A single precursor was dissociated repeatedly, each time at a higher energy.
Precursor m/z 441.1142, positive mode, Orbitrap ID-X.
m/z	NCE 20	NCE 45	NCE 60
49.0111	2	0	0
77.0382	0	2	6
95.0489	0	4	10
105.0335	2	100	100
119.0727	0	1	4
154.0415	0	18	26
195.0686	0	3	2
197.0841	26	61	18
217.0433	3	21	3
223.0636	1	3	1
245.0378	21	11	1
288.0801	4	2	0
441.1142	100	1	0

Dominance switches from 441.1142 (C22H22ClN4O2S+) to 105.0335 (C7H5O+) across the collision energy range.
- What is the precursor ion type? [M+H]+
- Interpreted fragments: 245.0378 C12H9N2O2S+; 217.0433 C11H9N2OS+; 197.0841 C10H14ClN2+; 154.0415 C8H9ClN+; 105.0335 C7H5O+
- What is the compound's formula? C22H21ClN4O2S
- Candidate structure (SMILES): O=C(Nc1nc(CC(=O)N2CCN(c3ccccc3Cl)CC2)cs1)c1ccccc1
